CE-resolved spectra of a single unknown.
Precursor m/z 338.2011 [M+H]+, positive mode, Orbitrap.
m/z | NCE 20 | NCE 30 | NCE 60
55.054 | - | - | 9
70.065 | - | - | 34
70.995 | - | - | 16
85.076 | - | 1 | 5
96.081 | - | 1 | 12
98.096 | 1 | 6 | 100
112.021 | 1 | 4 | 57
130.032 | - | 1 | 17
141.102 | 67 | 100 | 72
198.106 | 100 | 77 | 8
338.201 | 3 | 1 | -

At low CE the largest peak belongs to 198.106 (C9H16N3S+); by high CE, 98.096 (C6H12N+) is largest.
{"fragments": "198.106 C9H16N3S+; 141.102 C7H13N2O+; 112.021 C5H6NS+; 98.096 C6H12N+; 96.081 C6H10N+; 70.065 C4H8N+", "formula": "C16H27N5OS", "smiles": "Cc1nc(CN2CCN(C(=O)NC3CCN(C)CC3)CC2)cs1"}
